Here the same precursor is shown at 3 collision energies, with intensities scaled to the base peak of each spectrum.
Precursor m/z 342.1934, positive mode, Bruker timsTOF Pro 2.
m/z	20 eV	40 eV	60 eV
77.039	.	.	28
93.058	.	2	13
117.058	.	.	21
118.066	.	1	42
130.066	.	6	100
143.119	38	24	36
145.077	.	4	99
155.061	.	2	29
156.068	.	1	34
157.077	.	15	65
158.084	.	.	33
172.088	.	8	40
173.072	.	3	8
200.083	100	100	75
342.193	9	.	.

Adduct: [M+H]+
Fragments: 200.083 C11H10N3O+; 172.088 C10H10N3+; 158.084 C10H10N2+; 157.077 C10H9N2+; 156.068 C10H8N2+; 155.061 C10H7N2+; 145.077 C9H9N2+; 143.119 C7H15N2O+
Formula: C18H23N5O2
Name: N-(5-methyl-1-phenyl-1H-pyrazol-4-yl)-octahydropyrazino[2,1-c][1,4]oxazine-8-carboxamide
Smiles: Cc1c(NC(=O)N2CCN3CCOCC3C2)cnn1-c1ccccc1
